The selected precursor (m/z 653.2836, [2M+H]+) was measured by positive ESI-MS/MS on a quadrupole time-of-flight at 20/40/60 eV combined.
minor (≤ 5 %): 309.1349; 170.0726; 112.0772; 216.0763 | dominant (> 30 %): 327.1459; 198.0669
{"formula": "C17H18N4O3", "fragments": "327.1459 C17H19N4O3+, 309.1349 C17H17N4O2+, 198.0669 C11H8N3O+", "smiles": "O=C(O)C1CCCN(C(=O)c2cccc(Nc3cnccn3)c2)C1"}
